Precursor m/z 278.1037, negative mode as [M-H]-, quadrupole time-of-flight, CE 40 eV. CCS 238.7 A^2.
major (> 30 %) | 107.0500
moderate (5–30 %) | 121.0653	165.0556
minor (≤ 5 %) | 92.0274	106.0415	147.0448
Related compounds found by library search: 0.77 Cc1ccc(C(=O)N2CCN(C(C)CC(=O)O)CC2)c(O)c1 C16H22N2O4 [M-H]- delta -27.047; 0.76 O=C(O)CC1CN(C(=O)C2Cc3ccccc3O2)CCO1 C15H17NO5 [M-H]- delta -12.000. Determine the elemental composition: C14H17NO5. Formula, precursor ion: C14H16NO5-. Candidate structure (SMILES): Cc1cccc(OCC(=O)N2CCOCC2C(=O)O)c1. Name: 4-[2-(3-methylphenoxy)acetyl]morpholine-3-carboxylic acid.
